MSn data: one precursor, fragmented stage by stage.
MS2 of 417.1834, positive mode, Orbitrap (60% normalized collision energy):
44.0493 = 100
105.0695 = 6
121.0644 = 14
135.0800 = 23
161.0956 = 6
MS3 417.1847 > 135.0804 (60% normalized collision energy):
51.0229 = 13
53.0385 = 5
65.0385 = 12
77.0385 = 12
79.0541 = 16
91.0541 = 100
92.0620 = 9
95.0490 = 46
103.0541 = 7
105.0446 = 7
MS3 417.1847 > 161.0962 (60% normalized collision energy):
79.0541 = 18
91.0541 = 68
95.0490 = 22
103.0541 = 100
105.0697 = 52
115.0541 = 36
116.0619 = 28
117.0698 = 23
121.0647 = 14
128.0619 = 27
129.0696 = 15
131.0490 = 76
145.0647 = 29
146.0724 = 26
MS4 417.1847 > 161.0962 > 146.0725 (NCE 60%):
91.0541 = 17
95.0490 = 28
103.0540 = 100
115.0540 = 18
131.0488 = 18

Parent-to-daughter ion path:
C22H29N2O4S+ -(C13H18N2O3S)-> C9H11O+
C22H29N2O4S+ -(C11H16N2O3S)-> C11H13O+ -(CH3)-> C10H10O+
{"adduct": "[M+H]+", "formula": "C22H28N2O4S", "smiles": "CCS(=O)(=O)c1ccc(C(C)NC(=O)N2CCCc3cc(OC)ccc3C2)cc1"}
